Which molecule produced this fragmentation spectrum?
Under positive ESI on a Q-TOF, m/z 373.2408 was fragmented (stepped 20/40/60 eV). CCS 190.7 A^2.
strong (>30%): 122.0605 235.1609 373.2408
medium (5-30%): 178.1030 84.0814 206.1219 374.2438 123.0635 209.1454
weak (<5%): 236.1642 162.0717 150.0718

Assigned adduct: [M+H]+. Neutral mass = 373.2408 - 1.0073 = 372.2335 Da.
Formula: C21H29FN4O, +2.6 ppm, RDBE 9 (one of 36 candidates at 10 ppm).
Fragment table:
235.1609 C14H20FN2+, loss of C7H10N2O
206.1219 C12H15FN2+, loss of C9H15N2O
178.1030 C11H13FN+, loss of C10H17N3O
122.0605 C7H8NO+, loss of C14H22FN3
84.0814 C5H10N+, loss of C16H20FN3O
Rough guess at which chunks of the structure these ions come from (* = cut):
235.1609 *C(C)c1cc(F)ccc1N1CCN(CC)CC1
206.1219 *c1cc(F)ccc1N1CCN(CC)CC1
122.0605 *C(=O)c1ccn(C)c1C
The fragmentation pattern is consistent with CCN1CCN(c2ccc(F)cc2C(C)NC(=O)c2ccn(C)c2C)CC1, formula C21H29FN4O.
